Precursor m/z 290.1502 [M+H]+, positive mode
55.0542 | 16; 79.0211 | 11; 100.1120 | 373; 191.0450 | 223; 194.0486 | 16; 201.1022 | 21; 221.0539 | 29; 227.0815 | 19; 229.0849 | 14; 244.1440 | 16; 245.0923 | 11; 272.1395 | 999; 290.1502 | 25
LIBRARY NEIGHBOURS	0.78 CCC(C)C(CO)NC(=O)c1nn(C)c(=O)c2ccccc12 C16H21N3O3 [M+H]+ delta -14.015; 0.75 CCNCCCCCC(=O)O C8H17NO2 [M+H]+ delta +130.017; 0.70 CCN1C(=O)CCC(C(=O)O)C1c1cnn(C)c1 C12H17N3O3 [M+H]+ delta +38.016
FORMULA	C15H19N3O3
FRAGMENTS	272.1395 C15H18N3O2+; 100.1120 C6H14N+
SMILES	CCN(CC(C)(C)O)C(=O)c1n[nH]c(=O)c2ccccc12
INSTRUMENT	Orbitrap ID-X
COLLISION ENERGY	NCE 20
